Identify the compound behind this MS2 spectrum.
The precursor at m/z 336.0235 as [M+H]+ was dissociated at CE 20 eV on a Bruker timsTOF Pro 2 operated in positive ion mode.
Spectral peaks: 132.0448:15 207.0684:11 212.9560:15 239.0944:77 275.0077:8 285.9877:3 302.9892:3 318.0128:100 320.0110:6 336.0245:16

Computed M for [M+H]+: 336.0235 - 1.0073 = 335.0162
Elemental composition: C15H14BrNO3, +1.5 ppm, RDBE 9.
Subformula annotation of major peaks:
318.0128 C15H13BrNO2+, loss of water (H2O)
302.9892 C14H10BrNO2+, loss of CH5O
239.0944 C15H13NO2+, loss of BrH2O
212.9560 C8H6BrO2+, loss of C7H9NO
207.0684 C14H9NO+, loss of CH6BrO2
132.0448 C8H6NO+, loss of C7H9BrO2
Each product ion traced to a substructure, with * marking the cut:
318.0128 *Cc1cccc(NC(=O)c2ccc(Br)cc2OC)c1
239.0944 *Cc1cccc(NC(=O)c2ccc(*)cc2OC)c1
212.9560 *C(=O)c1ccc(Br)cc1OC
132.0448 *Cc1cccc(NC(*)=O)c1
ID: COc1cc(Br)ccc1C(=O)Nc1cccc(CO)c1  FORMULA: C15H14BrNO3
